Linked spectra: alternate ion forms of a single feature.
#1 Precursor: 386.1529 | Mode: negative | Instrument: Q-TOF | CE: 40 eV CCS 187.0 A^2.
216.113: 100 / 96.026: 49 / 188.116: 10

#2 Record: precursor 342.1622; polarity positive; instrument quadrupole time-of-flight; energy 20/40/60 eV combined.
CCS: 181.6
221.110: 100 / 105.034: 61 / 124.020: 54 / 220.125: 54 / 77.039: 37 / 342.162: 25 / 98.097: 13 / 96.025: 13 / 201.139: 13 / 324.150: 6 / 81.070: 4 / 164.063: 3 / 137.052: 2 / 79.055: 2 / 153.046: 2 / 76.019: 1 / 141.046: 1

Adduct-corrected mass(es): 341.1547 from 386.1529 as [M+HCOO]-, 341.1549 from 342.1622 as [M+H]+.
- Give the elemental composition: C19H20FN3O2
- Top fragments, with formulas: from the [M+H]+ precursor, 221.110 C12H14FN2O+; 220.125 C12H15FN3+; 124.020 C6H3FNO+; 105.034 C7H5O+; 77.039 C6H5+
- Structural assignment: O=C(NCC1CCCCN1C(=O)c1ccncc1F)c1ccccc1
- Compound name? N-{[1-(3-fluoropyridine-4-carbonyl)piperidin-2-yl]methyl}benzamide
